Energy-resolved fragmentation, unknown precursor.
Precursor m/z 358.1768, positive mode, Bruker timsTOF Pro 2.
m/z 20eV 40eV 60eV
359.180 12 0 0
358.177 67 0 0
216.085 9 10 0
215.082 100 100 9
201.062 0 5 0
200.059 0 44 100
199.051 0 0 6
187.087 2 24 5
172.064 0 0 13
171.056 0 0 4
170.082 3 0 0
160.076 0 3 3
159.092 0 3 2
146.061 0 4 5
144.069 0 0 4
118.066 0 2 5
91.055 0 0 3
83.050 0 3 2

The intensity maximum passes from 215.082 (C12H11N2O2+) at low energy to 200.059 (C11H8N2O2+) at high energy.
Q: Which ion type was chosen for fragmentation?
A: [M+H]+
Q: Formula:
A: C19H23N3O4
Q: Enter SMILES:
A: c1ccc(-c2nn(C)cc2C(=O)N2CCOC3(CCOC3)C2)c(OC)c1
